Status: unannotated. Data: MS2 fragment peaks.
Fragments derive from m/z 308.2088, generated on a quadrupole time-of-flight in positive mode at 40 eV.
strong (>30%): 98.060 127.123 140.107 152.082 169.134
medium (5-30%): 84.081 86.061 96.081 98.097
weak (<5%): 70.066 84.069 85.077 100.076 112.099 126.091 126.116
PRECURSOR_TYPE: [M+H]+
Which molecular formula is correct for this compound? C15H25N5O2
Name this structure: 1-(2,2-dimethyl-4-{[5-(pyrrolidin-1-yl)-1,3,4-oxadiazol-2-yl]methyl}piperazin-1-yl)ethan-1-one
Which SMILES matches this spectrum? CC(=O)N1CCN(Cc2nnc(N3CCCC3)o2)CC1(C)C
